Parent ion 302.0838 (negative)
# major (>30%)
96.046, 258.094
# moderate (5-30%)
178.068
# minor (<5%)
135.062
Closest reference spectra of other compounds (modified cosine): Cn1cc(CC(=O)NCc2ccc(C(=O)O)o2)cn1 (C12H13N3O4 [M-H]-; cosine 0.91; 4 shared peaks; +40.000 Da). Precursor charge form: [M-H]-. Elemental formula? C16H14FNO4. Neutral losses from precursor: CO2 (carbon dioxide) to 258.094. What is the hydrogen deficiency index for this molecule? 10. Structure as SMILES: O=C(O)c1ccc(CNC(=O)C2CCc3cc(F)ccc32)o1. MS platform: Bruker timsTOF Pro 2. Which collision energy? 20 eV. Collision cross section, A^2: 171.5.
